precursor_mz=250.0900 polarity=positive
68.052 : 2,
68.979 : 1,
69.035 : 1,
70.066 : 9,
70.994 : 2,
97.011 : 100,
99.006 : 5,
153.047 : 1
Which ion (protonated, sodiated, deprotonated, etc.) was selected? [M+H-H2O]+
Proposed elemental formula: C13H17NO3S
Structure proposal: CC(CN(C(=O)Cc1ccsc1)C1CC1)C(=O)O
MS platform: Bruker timsTOF Pro 2
Energy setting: 60 eV
CCS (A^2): 151.8
